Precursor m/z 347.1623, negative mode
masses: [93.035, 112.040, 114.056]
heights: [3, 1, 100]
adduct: [M-H]-
candidate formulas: C17H30FO2PS (+2.2 ppm), C17H29ClO5 (-2.2 ppm), C18H24N2O5 (+3.0 ppm), C14H28F3O4P (+5.3 ppm); 50 CHNOPSFCl formulas within 10 ppm
formula: C18H24N2O5
fragments: 114.056 C5H8NO2-, 93.035 C6H5O-
smiles: CCOc1ccccc1C(CC(=O)N1CCCC1C(=O)O)NC(C)=O
name: 1-[3-acetamido-3-(2-ethoxyphenyl)propanoyl]pyrrolidine-2-carboxylic acid
instrument: Bruker timsTOF Pro 2
collision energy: 60 eV
ccs: 183.9
